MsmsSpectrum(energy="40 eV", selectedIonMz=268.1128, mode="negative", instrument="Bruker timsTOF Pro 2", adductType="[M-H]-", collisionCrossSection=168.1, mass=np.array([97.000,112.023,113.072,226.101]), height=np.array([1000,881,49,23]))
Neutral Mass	269.1198
Formula	C12H19N3O2S
Fragments	113.072 C5H9N2O-, 112.023 C5H6NS-, 97.000 C4H3NS-
Smiles	CCc1csc(C(C)NC(=O)C(C)NC(C)=O)n1
